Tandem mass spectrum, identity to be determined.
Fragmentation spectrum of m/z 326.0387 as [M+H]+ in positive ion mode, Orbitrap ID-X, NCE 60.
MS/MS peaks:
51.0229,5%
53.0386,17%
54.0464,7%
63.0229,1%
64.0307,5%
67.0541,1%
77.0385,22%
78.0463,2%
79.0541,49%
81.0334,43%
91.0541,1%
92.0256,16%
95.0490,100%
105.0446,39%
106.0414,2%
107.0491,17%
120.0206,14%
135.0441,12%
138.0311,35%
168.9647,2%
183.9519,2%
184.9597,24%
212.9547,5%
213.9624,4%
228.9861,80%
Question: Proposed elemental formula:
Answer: C14H16BrNO3
Question: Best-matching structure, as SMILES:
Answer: COc1cc(CNCc2ccco2)cc(Br)c1OC
